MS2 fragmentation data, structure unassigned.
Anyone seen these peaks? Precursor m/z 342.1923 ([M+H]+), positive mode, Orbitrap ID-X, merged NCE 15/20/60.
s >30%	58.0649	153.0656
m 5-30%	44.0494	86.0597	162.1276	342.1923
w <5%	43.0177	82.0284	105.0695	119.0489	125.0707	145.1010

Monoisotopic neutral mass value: 341.1852. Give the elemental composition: C18H23N5O2. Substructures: amide; benzene ring; pyrrolidine. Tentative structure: Cc1ccccc1C1CCN(C(=O)c2cn(CC(=O)N(C)C)nn2)C1.
